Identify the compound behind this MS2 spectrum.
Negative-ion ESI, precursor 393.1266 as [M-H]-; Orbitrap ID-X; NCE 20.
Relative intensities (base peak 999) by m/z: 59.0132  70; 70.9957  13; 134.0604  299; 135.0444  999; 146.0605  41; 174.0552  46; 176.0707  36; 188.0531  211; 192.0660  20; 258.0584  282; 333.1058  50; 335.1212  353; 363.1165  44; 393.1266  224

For [M-H]- the neutral molecule weighs 393.1266 + 1.0073 = 394.1339.
Taking C22H22N2O3S from the 77 candidates at 5 ppm (-3.1 ppm error, RDBE 13).
With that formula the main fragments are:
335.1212 C20H19N2OS-, loss of C2H2O2
333.1058 C20H17N2OS-, loss of C2H4O2
258.0584 C14H12NO2S-, loss of C8H9NO
188.0531 C11H10NS-, loss of C11H11NO3
135.0444 C8H7O2-, loss of C14H14N2OS
134.0604 C8H8NO-, loss of C14H13NO2S
59.0132 C2H3O2-, loss of C20H18N2OS
Explained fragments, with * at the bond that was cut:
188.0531 *c1sc(-c2ccccc2C)nc1C
135.0444 *Oc1ccc(C(C)=O)cc1
59.0132 *OCC(*)=O
The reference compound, CC(=O)c1ccc(OCC(=O)NCc2sc(-c3ccccc3C)nc2C)cc1, has the formula C22H22N2O3S.
